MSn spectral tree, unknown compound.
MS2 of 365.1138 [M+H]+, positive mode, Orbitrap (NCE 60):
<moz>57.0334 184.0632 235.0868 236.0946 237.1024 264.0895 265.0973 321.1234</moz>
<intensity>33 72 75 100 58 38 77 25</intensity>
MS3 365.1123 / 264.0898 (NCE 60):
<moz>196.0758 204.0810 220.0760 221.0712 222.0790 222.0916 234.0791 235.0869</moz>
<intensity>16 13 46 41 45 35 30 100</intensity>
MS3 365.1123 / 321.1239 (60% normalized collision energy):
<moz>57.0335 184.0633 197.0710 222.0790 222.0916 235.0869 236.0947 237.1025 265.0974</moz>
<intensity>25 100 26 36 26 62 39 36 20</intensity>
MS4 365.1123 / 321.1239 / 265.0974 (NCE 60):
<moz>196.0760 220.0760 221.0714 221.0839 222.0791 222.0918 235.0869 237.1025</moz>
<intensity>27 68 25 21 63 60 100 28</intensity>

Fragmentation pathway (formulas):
C20H17N2O5+, minus C4H5O3 gives C16H12N2O2+
C20H17N2O5+, minus CO2 gives C19H17N2O3+, minus C3H4O gives C16H13N2O2+
What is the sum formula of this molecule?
C20H16N2O5
How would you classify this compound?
Alkaloids and derivatives / Camptothecins
Name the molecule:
10-Hydroxycamptothecin
Compound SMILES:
CCC1(O)C(=O)OCc2c1cc1n(c2=O)Cc2cc3c(O)cccc3nc2-1
